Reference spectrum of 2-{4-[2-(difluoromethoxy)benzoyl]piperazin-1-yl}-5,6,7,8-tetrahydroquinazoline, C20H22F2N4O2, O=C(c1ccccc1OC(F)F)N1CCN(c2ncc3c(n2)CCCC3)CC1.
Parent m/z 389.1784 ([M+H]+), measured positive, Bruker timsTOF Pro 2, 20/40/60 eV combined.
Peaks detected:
> 389.180 = 100
> 369.173 = 8
> 249.152 = 3
> 229.145 = 3
> 202.134 = 38
> 176.119 = 4
> 174.103 = 4
> 171.026 = 76
> 133.076 = 3
> 123.025 = 41
> 121.029 = 6
> 95.030 = 25
> 75.024 = 3
